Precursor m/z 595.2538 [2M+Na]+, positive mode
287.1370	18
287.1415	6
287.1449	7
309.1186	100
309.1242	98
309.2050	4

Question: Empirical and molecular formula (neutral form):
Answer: C16H18N2O3
Question: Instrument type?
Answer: Bruker timsTOF Pro 2
Question: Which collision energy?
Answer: 20 eV
Question: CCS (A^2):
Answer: 251.9
